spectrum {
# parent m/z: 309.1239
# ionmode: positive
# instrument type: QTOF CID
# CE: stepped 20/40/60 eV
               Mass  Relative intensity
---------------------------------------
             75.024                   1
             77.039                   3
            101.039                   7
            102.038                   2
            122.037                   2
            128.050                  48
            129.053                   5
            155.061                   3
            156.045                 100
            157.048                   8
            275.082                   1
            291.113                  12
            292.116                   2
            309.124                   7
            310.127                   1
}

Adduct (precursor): [M+H]+
Which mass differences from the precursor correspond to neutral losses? H2O (water) to 291.113
Empirical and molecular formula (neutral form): C18H16N2O3
Groups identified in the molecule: amide, methoxy, benzene ring, pyridine
Identify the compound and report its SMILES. c12cccnc1c(C(=O)Nc1ccc(OC)c(OC)c1)ccc2
Best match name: N-(3,4-dimethoxyphenyl)quinoline-8-carboxamide
